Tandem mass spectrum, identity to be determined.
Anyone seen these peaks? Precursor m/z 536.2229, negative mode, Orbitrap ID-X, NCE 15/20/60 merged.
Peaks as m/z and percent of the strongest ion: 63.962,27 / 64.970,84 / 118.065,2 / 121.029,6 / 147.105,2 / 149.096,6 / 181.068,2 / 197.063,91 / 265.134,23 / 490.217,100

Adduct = [M+HCOO]-
Formula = C28H33N3O3S
Smiles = CC(C)(C)c1ccc(S(=O)(=O)NCc2ccc(C(=O)N3CCN(c4ccccc4)CC3)cc2)cc1
